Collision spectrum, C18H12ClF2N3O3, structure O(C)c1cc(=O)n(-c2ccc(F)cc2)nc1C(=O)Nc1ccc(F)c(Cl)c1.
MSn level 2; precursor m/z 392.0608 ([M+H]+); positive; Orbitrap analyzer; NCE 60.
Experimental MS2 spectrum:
ABUNDANT [above 30% of base peak]:
123.035
LESS ABUNDANT [5-30%]:
113.039, 144.001
LOW ABUNDANCE [below 5%]:
112.055 [C6H7FN+], 75.023 [C6H3+], 110.023 [C5H4NO2+], 51.023, 110.040 [C6H5FN+], 180.996
